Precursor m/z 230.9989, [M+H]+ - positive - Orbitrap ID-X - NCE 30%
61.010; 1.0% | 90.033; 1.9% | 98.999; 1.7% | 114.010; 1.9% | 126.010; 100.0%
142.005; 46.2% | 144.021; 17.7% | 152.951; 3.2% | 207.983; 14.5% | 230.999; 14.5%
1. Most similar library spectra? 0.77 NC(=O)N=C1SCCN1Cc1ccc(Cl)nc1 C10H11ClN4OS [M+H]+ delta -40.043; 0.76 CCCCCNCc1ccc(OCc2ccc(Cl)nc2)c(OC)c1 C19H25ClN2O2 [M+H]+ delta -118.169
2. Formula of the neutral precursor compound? C8H7ClN2O2S
3. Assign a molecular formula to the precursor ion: C8H8ClN2O2S+
4. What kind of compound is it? Benzothiadiazines
5. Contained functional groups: aniline nitrogen, sulfonamide, benzene ring, aryl chloride
6. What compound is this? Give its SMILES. CC1=NS(=O)(=O)c2cc(Cl)ccc2N1
7. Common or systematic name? diazoxide
